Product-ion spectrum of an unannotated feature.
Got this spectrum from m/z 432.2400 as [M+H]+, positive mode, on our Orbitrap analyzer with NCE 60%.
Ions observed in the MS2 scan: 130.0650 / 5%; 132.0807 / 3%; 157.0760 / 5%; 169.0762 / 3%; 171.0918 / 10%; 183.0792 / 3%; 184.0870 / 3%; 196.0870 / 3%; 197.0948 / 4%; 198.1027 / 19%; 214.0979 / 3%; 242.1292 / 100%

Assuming [M+H]+, what neutral mass results? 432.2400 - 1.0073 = 431.2327 Da.
Formula: C25H29N5O2, +1.4 ppm, RDBE 14 (one of 43 candidates at 5 ppm).
Fragments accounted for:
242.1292 C14H16N3O+, loss of C11H14N2O
198.1027 C12H12N3+, loss of C13H18N2O2
171.0918 C11H11N2+, loss of C14H19N3O2
157.0760 C10H9N2+, loss of C15H21N3O2
130.0650 C9H8N+, loss of C16H22N4O2
Substructures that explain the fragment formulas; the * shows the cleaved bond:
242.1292 *Cn1cc(-c2ccccc2)c(N2CCOCC2)n1
157.0760 *Cn1cc(-c2ccccc2)c(*)n1
ID: c1ccccc1-c1cn(CC(=O)N2CCN(c3ccccc3)CC2)nc1N1CCOCC1  FORMULA: C25H29N5O2
